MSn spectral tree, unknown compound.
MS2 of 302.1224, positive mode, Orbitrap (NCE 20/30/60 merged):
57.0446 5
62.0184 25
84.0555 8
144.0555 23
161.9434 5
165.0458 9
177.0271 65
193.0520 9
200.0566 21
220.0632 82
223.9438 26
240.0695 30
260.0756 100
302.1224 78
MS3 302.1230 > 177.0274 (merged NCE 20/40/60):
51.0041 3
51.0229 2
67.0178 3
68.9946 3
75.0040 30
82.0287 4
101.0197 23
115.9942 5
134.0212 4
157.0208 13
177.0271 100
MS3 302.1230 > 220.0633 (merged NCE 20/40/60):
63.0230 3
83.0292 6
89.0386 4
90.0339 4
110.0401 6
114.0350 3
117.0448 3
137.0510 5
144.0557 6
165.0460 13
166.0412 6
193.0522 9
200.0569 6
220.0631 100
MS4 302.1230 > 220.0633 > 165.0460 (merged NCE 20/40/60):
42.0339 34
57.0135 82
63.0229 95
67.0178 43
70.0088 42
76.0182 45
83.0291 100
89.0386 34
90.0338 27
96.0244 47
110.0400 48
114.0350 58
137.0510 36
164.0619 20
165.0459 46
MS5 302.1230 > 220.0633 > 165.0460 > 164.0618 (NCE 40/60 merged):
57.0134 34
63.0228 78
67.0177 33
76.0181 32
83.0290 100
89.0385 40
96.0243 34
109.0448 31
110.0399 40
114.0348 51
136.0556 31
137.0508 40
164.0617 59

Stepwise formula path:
C12H15F3N5O+ -(C6H11N3)-> C6H4F3N2O+
C12H15F3N5O+ -(C3H8F2)-> C9H7FN5O+ -(CHN3)-> C8H6FN2O+
Q: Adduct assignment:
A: [M+H]+
Q: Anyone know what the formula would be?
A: C12H14F3N5O
Q: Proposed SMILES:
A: Cc1[nH]nc(C(F)(F)F)c1C(=O)Nc1cnn(C(C)C)c1
